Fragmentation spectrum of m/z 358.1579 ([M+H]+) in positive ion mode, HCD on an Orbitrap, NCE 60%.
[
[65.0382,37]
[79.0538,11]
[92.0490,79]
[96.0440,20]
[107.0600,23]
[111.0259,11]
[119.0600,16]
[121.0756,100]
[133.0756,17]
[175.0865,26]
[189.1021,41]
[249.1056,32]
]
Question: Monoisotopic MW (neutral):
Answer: 357.1511
Question: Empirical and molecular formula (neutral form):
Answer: C19H23N3O2S
Question: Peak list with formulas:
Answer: 189.1021 C11H13N2O+, 121.0756 C7H9N2+, 92.0490 C6H6N+
Question: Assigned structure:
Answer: O=S1(=Nc2ccccc2)CCC2(CC1)CN(c1ccccn1)CCO2
